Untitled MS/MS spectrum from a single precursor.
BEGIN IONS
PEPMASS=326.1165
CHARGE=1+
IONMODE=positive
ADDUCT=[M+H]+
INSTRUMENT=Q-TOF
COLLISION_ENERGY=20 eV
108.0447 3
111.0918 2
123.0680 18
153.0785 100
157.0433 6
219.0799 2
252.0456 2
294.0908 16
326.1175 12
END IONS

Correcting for [M+H]+, the parent compound comes out at 326.1165 - 1.0073 = 325.1092 Da.
Mass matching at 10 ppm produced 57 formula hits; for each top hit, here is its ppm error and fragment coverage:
C12H21FNO6P +0.5 ppm, 93%
C14H19N3O4S -1.2 ppm, 100%
C9H20ClN7O2S +1.4 ppm, 97%
C12H13F2N7O2 -2.0 ppm, 96%
Looks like C14H19N3O4S is the answer: fragments fit, -1.2 ppm, RDBE 7.
Fragments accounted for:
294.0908 C13H16N3O3S+, loss of methanol (CH4O)
157.0433 C6H9N2OS+, loss of C8H11NO3
153.0785 C8H11NO2+, loss of C6H9N2O2S
123.0680 C7H9NO+, loss of C7H11N2O3S
Match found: C14H19N3O4S / COCOc1ccc(NS(=O)(=O)c2cn(C(C)C)cn2)cc1
